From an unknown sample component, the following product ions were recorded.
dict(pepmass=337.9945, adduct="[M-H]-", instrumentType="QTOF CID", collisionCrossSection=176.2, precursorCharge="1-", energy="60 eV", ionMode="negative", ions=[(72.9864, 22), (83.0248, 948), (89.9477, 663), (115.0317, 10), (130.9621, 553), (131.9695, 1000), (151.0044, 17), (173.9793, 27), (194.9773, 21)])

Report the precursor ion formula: C12H9ClN5OS2-
What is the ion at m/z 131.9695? C2H2N3S2-
Single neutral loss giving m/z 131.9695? C10H7ClN2O
Which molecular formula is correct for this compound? C12H10ClN5OS2
Structure, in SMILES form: CC(=O)Nc1nnc(SCc2nc3cc(Cl)ccc3[nH]2)s1
